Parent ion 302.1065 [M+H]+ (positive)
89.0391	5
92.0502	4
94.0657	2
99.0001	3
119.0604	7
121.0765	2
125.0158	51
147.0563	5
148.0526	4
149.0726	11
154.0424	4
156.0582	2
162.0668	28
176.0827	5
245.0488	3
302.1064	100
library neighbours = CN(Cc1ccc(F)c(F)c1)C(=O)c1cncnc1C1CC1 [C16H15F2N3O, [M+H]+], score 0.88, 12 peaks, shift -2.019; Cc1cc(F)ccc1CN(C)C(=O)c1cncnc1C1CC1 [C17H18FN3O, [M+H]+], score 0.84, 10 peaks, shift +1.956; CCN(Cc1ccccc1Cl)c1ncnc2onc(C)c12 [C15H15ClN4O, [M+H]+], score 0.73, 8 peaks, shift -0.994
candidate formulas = C12H17FN3O3P (+0.2 ppm), C11H13F2N5O3 (+1.9 ppm), C16H16ClN3O (+3.4 ppm), C11H21F2NO2S2 (+3.5 ppm); 35 CHNOPSFCl formulas within 10 ppm
formula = C16H16ClN3O
fragments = 176.0827 C9H10N3O+, 162.0668 C8H8N3O+, 125.0158 C7H6Cl+, 119.0604 C7H7N2+, 89.0391 C7H5+
rdbe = 10
groups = amide; benzene ring; pyrimidine; aryl chloride
smiles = CN(Cc1ccccc1Cl)C(=O)c1cncnc1C1CC1
instrument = Bruker timsTOF Pro 2
collision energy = stepped 20/40/60 eV
ccs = 166.5
